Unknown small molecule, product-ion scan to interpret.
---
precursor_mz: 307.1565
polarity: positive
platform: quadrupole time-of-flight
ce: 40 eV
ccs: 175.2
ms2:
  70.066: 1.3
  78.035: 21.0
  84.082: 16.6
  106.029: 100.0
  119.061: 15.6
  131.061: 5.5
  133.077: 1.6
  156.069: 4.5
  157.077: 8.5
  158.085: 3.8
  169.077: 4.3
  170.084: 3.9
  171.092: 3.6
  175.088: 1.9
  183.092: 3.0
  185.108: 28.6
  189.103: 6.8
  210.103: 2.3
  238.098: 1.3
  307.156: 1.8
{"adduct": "[M+H]+", "formula": "C18H18N4O", "smiles": "O=C(c1ccncc1)N1CCCCC1c1nc2ccccc2[nH]1"}
